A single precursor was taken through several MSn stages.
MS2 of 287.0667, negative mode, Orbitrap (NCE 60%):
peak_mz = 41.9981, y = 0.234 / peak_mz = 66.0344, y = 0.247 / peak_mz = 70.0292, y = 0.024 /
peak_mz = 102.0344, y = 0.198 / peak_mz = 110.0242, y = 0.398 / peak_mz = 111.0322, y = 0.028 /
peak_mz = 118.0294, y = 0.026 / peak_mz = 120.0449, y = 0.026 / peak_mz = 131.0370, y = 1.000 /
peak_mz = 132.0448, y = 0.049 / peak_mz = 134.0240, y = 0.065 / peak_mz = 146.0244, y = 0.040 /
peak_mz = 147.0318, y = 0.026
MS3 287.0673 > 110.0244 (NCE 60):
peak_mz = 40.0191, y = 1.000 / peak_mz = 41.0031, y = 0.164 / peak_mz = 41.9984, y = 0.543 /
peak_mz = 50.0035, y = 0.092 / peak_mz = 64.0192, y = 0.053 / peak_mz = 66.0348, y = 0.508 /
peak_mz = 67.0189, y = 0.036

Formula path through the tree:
C14H11N2O5- -(C9H7NO3)-> C5H4NO2-
{"adduct": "[M-H]-", "formula": "C14H12N2O5", "smiles": "O=C1CCC(N2Cc3ccc(C(=O)O)cc3C2=O)C(=O)N1"}
